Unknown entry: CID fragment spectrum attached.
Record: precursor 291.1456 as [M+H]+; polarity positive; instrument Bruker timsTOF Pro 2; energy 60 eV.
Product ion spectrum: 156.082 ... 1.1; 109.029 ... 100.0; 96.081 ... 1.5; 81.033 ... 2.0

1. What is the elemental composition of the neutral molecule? C14H18N4O3
2. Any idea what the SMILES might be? Cc1occc1C(=O)N1CCCC(O)(Cn2ccnn2)C1
3. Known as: 1-(2-methylfuran-3-carbonyl)-3-[(1H-1,2,3-triazol-1-yl)methyl]piperidin-3-ol
